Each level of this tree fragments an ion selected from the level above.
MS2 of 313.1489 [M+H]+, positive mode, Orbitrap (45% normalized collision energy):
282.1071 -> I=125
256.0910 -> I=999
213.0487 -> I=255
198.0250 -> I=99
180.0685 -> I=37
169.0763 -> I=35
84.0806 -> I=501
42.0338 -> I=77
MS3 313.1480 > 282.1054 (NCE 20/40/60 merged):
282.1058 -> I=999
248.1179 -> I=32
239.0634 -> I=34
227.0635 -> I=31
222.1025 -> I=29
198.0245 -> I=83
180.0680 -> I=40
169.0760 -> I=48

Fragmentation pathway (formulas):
C17H21N4S+ -(CH5N)-> C16H16N3S+
1. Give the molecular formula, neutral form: C17H20N4S
2. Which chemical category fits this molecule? Benzodiazepines
3. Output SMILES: Cc1cc2c(s1)Nc1ccccc1N=C2N1CCN(C)CC1
4. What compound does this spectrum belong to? olanzapine
